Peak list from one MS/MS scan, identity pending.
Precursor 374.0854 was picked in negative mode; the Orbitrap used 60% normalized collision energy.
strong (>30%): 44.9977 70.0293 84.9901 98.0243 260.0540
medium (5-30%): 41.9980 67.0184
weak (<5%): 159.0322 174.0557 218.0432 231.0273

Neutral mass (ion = [M+HCOO]-): 374.0854 - 44.9982 = 329.0872 Da.
My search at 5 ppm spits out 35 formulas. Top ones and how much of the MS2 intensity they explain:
C13H16F5NOS -0.2 ppm, 99%
C15H14F3NO4 -0.9 ppm, 100%
C9H18F2N5O2PS -4.5 ppm, 100%
C16H10F3N5 -5.0 ppm, 100%
Tie-break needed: C15H14F3NO4 = C16H10F3N5 on fragment coverage. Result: C15H14F3NO4 (-0.9 ppm, RDBE 8).
Reading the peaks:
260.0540 C11H9F3NO3-, loss of C5H6O3
98.0243 C4H4NO2-, loss of C12H11F3O4
84.9901 CF3O-, loss of C15H15NO5
70.0293 C3H4NO-, loss of C13H11F3O5
67.0184 C4H3O-, loss of C12H12F3NO5
41.9980 CNO-, loss of C15H15F3O5; cyanate
Substructure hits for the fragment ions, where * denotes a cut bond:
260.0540 *C(C)(O)CNC(=O)c1ccc(OC(F)(F)F)cc1
98.0243 *C(=O)NCC(*)(C)O
84.9901 *OC(F)(F)F
70.0293 *NCC(*)(C)O
Note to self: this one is CC(O)(CNC(=O)c1ccc(OC(F)(F)F)cc1)c1ccco1, C15H14F3NO4.
